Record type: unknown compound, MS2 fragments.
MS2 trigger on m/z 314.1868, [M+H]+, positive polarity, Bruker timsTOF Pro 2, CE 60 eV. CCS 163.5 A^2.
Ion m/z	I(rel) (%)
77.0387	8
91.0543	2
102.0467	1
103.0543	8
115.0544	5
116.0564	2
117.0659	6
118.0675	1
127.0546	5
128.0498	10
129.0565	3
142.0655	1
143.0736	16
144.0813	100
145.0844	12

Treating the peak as [M+H]+ leaves a neutral of 314.1868 - 1.0073 = 313.1795 Da.
10 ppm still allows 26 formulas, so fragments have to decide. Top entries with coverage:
C11H23N9S -0.6 ppm, 78%
C18H23N3O2 +1.6 ppm, 96%
C16H22F3N3 +9.4 ppm, 78%
C18H23N3O2 accounts for the largest share of fragment intensity and is selected (+1.6 ppm, RDBE 9).
Working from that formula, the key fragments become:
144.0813 C10H10N+, loss of C8H14N2O2
143.0736 C10H9N+, loss of C8H15N2O2
128.0498 C9H6N+, loss of C9H18N2O2
127.0546 C10H7+, loss of C8H17N3O2
115.0544 C9H7+, loss of C9H17N3O2
77.0387 C6H5+, loss of C12H19N3O2; phenyl
What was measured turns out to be CN1CCCN(C(=O)CCc2cn(C)c3ccccc23)CC1=O, i.e. C18H23N3O2.
